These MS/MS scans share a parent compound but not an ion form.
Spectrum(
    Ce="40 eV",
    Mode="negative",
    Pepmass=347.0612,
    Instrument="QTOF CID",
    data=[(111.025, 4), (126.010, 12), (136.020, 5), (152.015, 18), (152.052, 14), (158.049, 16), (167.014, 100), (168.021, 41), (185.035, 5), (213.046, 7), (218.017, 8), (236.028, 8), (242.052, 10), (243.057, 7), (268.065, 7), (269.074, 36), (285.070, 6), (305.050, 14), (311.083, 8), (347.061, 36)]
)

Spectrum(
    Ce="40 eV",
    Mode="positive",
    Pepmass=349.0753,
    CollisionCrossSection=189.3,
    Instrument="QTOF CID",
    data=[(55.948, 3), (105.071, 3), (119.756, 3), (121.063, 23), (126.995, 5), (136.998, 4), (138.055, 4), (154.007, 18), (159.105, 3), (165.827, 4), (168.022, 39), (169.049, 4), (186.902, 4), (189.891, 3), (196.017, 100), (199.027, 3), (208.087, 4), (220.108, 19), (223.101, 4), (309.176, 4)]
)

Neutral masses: 348.0685 from 347.0612 as [M-H]-; 348.0680 from 349.0753 as [M+H]+.
FORMULA: C17H14ClFN2O3
FRAGMENTS: from the [M+H]+ precursor, 168.022 C8H7ClNO+, 121.063 C8H9O+
SMILES: CC(=O)Nc1ccc(Cl)c(C(=O)N2CCOc3ccc(F)cc32)c1
